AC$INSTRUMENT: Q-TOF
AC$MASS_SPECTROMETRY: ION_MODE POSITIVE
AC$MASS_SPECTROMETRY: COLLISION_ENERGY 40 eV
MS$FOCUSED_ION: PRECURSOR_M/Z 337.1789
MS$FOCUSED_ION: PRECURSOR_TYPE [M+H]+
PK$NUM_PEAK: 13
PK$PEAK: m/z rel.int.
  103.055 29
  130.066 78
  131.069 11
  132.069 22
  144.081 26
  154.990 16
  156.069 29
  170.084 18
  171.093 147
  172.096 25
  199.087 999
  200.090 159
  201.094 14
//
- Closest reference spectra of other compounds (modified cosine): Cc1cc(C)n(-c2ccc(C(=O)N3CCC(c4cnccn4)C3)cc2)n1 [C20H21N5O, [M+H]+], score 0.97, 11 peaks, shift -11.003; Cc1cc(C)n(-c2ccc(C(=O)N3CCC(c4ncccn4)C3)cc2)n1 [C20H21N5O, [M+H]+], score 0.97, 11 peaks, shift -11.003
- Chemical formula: C18H20N6O
- Annotate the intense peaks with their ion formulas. 199.087 C12H11N2O+; 171.093 C11H11N2+; 130.066 C9H8N+
- Connectivity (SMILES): Cc1cc(C)n(-c2ccc(C(=O)N3CCCC3c3nc[nH]n3)cc2)n1
